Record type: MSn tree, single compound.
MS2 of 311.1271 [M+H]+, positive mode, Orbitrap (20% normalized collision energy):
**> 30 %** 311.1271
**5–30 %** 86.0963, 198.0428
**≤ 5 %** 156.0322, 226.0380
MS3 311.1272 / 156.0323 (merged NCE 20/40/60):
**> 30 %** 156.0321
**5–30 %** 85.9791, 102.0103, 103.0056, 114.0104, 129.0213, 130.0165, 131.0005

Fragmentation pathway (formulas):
C14H20ClN4O2+, minus C8H13NO2 gives C6H7ClN3+
Q: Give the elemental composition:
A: C14H19ClN4O2
Q: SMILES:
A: O=C(C1CN(c2ncc(Cl)cn2)CCO1)N1CCCCC1
